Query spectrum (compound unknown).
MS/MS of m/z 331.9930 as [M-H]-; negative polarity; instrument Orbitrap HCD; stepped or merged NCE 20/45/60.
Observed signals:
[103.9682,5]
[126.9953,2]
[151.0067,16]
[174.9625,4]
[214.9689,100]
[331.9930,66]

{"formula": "C11H12ClN3O3S2", "smiles": "CCOCc1nnc(NS(=O)(=O)c2ccc(Cl)cc2)s1"}
